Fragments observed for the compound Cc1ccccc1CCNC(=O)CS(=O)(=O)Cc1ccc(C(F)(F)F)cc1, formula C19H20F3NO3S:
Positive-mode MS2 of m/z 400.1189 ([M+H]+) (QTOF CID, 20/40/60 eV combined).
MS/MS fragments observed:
Peak;mz;height
1;159.0422;100
2;119.0859;71
3;400.1191;27
4;109.0453;18
5;277.1202;15
6;91.0546;10
7;117.0702;10
8;135.0608;6
9;316.1512;5
10;162.0916;4
11;336.1577;4
12;289.0227;4
